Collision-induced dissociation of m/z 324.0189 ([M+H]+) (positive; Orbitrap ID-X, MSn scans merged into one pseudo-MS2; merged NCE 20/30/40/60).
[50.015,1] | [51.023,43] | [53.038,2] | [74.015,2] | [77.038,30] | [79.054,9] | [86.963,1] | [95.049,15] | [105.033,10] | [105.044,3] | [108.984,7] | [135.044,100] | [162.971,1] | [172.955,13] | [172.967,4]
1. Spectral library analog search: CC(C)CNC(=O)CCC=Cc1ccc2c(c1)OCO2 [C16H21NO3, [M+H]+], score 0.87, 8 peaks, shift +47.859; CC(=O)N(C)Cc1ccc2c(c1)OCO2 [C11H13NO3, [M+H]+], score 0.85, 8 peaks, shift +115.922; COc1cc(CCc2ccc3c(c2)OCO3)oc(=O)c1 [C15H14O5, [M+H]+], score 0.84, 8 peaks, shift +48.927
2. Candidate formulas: C15H11Cl2NO3 (+0.1 ppm), C9H6ClN9OS (+3.6 ppm), C9H11ClF4NO3P (+4.7 ppm), C13H10ClN3O3S (-4.7 ppm); 40 CHNOPSFCl formulas within 5 ppm
3. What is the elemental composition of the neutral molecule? C15H11Cl2NO3
4. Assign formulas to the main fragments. 172.955 C7H3Cl2O+; 135.044 C8H7O2+; 108.984 C6H2Cl+; 105.033 C7H5O+; 95.049 C6H7O+; 79.054 C6H7+; 77.038 C6H5+
5. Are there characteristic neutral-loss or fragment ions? 135.044 = methylenedioxybenzyl or methoxybenzoyl, 105.033 = benzoyl, 77.038 = phenyl
6. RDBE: 10
7. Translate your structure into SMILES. O=C(NCc1ccc2c(c1)OCO2)c1c(Cl)cccc1Cl
8. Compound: Alda-1
